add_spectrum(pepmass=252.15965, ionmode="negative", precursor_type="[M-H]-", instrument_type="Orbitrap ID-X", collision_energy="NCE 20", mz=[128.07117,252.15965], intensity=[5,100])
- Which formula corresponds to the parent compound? C14H23NO3
- Main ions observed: 128.07117 C6H10NO2-
- Which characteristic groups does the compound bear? carboxylic acid; amide
- Top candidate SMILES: O=C(O)C1CCC(NC(=O)C2CCCCCC2)C1
